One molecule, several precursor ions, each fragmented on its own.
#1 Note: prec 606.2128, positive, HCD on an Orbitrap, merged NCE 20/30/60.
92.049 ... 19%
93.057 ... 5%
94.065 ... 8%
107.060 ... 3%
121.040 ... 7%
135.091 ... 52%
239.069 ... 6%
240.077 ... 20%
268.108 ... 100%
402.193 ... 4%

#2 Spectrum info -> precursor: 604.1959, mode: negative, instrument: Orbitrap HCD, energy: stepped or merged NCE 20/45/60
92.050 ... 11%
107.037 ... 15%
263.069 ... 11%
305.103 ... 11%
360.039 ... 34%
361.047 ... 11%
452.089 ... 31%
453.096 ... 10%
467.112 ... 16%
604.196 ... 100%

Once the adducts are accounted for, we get 605.2055 from 606.2128 as [M+H]+, 605.2032 from 604.1959 as [M-H]-.
formula: C32H27F4N5O3
fragments: from the [M-H]- precursor, 92.050 C6H6N-
smiles: c1ccncc1CN(C(=O)Cc1ccc(F)c(C(F)(F)F)c1)C(C)c1nc2ncccc2c(=O)n1-c1ccc(OCC)cc1
